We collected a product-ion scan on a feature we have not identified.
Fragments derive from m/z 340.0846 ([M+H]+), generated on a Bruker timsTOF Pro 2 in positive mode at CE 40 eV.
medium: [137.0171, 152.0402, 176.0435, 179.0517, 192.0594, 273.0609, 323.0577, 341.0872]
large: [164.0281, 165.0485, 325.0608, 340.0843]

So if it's [M+H]+, the molecule itself is 340.0846 - 1.0073 = 339.0773 Da.
Neutral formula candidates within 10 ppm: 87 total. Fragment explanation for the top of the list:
C11H13F4N5OS -1.1 ppm, 93%
C9H18N5O5PS +2.1 ppm, 89%
C14H12F3N5S +2.3 ppm, 93%
C13H14ClF4N3O +3.5 ppm, 93%
C11H11ClFN9O +4.2 ppm, 89%
Candidate C14H12F3N5S preferred (+2.3 ppm, RDBE 10); candidates such as C11H13F4N5OS achieve the same coverage only with more heteroatom kinds.
The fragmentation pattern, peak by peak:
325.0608 C13H10F3N5S+, loss of a methyl radical (CH3)
323.0577 C14H10F3N4S+, loss of ammonia (H3N)
192.0594 C9H10N3S+, loss of C5H3F3N2
176.0435 C6H5F3N3+, loss of C8H8N2S
165.0485 C8H9N2S+, loss of C6H4F3N3
164.0281 C7H6N3S+, loss of C7H7F3N2
137.0171 C6H5N2S+, loss of C8H8F3N3
Each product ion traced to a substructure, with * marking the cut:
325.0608 *Cc1cc2c(NCc3ncc(C(F)(F)F)cn3)ncnc2s1
192.0594 *CNc1ncnc2sc(CC)cc12
176.0435 *NCc1ncc(C(F)(F)F)cn1
165.0485 *c1ncnc2sc(CC)cc12
Taken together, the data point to 6-ethyl-N-{[5-(trifluoromethyl)pyrimidin-2-yl]methyl}thieno[2,3-d]pyrimidin-4-amine (C14H12F3N5S; FC(F)(F)c1cnc(CNc2ncnc3sc(CC)cc23)nc1).
